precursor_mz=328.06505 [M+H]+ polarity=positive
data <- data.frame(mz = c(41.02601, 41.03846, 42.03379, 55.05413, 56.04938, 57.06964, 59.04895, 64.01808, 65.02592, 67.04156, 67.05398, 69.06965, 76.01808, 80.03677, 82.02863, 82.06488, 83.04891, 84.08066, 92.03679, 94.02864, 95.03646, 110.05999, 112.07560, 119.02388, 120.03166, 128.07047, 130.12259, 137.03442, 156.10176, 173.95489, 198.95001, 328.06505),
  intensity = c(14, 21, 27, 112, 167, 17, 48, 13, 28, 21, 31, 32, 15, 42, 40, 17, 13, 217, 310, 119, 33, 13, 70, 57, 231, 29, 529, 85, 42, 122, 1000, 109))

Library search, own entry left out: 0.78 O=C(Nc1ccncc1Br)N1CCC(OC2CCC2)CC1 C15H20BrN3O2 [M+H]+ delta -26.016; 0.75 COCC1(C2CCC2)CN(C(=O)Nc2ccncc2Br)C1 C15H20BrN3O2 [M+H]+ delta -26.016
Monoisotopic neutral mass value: 327.0582
Top-ranked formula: C13H18BrN3O2
Identify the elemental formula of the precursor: C13H19BrN3O2+
Q: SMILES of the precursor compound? CCOCC1CCN(C(=O)Nc2ccncc2Br)C1
Which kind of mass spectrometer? Orbitrap ID-X, MSn scans merged into one pseudo-MS2
Collision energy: merged NCE 20/30/40/60
